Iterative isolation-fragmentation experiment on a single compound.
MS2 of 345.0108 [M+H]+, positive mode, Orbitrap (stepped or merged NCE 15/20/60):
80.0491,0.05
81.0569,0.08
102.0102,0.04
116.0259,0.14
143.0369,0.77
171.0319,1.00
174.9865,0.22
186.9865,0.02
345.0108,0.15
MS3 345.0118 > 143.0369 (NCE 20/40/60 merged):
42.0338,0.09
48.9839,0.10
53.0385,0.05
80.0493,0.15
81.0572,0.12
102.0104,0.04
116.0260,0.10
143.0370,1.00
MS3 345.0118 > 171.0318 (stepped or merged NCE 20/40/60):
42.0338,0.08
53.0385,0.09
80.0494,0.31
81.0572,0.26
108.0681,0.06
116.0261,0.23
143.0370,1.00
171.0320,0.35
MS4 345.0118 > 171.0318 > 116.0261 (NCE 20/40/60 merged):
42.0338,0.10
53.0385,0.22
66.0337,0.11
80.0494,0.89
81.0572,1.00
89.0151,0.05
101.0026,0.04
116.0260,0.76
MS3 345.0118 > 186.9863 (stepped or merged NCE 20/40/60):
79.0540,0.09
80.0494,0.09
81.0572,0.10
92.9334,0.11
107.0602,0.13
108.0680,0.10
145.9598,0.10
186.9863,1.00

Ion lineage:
C12H15BrClN4O+ -(C6H7BrN2O)-> C6H8ClN2+
C12H15BrClN4O+ -(C5H7BrN2)-> C7H8ClN2O+ -(C2HNO)-> C5H7ClN+
C12H15BrClN4O+ -(C6H7ClN2O)-> C6H8BrN2+
FORMULA: C12H14BrClN4O
SMILES: Cc1nn(CC(=O)n2nc(C)c(Br)c2C)c(C)c1Cl
